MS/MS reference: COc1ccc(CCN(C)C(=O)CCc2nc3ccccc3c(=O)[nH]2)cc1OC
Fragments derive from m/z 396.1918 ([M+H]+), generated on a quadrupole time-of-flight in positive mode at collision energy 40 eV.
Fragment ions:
intense, 30-100% at m/z 165.092 173.072 201.066.
faint, 0-5% at m/z 150.068.
CCS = 181.6
